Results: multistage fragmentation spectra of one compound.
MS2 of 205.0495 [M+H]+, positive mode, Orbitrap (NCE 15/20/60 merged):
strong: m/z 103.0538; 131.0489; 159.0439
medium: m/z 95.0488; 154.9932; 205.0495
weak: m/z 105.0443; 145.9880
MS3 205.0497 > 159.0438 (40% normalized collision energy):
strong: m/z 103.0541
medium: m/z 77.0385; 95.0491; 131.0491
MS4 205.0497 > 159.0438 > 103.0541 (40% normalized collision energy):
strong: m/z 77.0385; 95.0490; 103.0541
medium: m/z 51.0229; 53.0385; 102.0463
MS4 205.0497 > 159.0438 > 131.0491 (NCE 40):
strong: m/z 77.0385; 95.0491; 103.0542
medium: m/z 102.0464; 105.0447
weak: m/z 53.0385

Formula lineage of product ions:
C11H9O4+ -(CH2O2)-> C10H7O2+ -(C2O2)-> C8H7+
C11H9O4+ -(CH2O2)-> C10H7O2+ -(CO)-> C9H7O+
1. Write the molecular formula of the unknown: C11H8O4
2. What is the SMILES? O=C(O)Cc1cc2ccccc2c(=O)o1
